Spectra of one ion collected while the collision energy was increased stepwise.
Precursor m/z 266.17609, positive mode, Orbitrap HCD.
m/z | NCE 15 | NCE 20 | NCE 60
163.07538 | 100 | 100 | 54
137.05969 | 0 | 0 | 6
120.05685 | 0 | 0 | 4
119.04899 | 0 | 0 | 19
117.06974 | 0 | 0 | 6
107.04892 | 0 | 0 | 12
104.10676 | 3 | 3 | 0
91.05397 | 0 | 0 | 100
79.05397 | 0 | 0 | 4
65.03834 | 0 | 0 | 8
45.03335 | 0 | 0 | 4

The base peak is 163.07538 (C10H11O2+) when the collision energy is low and 91.05397 (C7H7+) when it is high.
What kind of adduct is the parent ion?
[M+H]+
Assigned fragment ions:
163.07538 C10H11O2+, 119.04899 C8H7O+, 107.04892 C7H7O+, 91.05397 C7H7+
Anyone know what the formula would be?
C15H23NO3
Structural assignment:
CC(NCC(O)C(C)C)c1ccc2c(c1)OCCO2
